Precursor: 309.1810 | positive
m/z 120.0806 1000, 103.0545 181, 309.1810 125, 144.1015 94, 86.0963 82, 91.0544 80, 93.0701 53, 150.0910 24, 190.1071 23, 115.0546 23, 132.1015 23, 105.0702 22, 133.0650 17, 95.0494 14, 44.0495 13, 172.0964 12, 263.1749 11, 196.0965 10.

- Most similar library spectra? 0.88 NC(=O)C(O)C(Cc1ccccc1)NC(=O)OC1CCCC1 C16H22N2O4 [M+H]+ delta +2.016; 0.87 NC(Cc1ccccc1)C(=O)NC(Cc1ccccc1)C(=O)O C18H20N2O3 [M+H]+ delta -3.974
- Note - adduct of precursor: [M+H]+
- MONOISOTOPIC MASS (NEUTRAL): 308.1736
- Neutral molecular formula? C16H24N2O4
- Can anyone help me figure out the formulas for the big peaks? 144.1015 C7H14NO2+, 120.0806 C8H10N+, 103.0545 C8H7+
- NP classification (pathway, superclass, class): Amino acids and Peptides / Small peptides / Dipeptides
- Inferred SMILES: CC(C)CC(NC(=O)C(O)C(N)Cc1ccccc1)C(=O)O
- Identify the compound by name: Bestatin
- Known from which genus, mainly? Streptomyces
- Instrument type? Orbitrap ID-X
- Energy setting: NCE 20/30/60 merged
